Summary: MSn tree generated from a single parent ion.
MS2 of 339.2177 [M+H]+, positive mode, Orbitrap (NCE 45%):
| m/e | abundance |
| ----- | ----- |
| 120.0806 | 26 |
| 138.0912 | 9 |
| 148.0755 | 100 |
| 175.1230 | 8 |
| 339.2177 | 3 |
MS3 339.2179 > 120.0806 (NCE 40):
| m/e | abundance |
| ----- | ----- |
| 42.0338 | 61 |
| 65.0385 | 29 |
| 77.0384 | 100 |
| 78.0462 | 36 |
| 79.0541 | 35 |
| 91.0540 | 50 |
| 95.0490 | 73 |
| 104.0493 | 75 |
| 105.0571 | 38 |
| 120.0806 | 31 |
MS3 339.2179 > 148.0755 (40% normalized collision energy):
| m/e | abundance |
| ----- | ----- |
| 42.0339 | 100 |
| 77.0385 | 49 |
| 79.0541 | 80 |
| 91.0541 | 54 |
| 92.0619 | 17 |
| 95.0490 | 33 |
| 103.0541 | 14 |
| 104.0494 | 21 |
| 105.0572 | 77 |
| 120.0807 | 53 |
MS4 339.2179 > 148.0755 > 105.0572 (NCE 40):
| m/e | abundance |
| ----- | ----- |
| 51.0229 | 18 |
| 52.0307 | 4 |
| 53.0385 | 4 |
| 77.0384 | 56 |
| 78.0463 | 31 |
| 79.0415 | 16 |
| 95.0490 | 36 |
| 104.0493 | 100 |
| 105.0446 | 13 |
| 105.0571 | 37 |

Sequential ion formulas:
C20H27N4O+ -(C12H17N3O)-> C8H10N+
C20H27N4O+ -(C11H17N3)-> C9H10NO+ -(C2H3O)-> C7H7N+
1. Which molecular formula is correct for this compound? C20H26N4O
2. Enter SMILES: CN(C)c1cccc(C(=O)NCC2CCN(c3ccccn3)CC2)c1
